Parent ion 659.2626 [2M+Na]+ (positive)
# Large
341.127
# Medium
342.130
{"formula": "C20H18N2O2", "instrument": "Bruker timsTOF Pro 2", "collision_energy": "40 eV", "ccs": "257.5"}
